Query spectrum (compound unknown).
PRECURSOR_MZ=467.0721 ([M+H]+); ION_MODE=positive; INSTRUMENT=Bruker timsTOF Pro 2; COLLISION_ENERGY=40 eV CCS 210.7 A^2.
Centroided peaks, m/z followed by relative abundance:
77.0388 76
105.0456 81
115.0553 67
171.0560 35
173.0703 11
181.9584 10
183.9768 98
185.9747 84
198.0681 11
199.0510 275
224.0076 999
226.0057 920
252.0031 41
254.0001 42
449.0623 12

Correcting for [M+H]+, the parent compound comes out at 467.0721 - 1.0073 = 466.0648 Da.
Allowing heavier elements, C22H19BrN4O3 fits at +1.7 ppm (RDBE 15).
Can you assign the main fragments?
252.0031 C11H11BrNO+, loss of C11H9N3O2
224.0076 C10H11BrN+, loss of C12H9N3O3
199.0510 C11H7N2O2+, loss of C11H13BrN2O
183.9768 C7H7BrN+, loss of C15H13N3O3
171.0560 C10H7N2O+, loss of C12H13BrN2O2
115.0553 C9H7+, loss of C13H13BrN4O3
77.0388 C6H5+, loss of C16H15BrN4O3; phenyl
Substructures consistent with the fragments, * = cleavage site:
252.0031 *C1CCCN(c2ccc(Br)cc2)C1=O
199.0510 *C(=O)c1ccc(=O)n(-c2ccccc2)n1
183.9768 *CN(*)c1ccc(Br)cc1
171.0560 *c1ccc(=O)n(-c2ccccc2)n1
Conclusion: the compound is O=C(NC1CCCN(c2ccc(Br)cc2)C1=O)c1ccc(=O)n(-c2ccccc2)n1, formula C22H19BrN4O3.
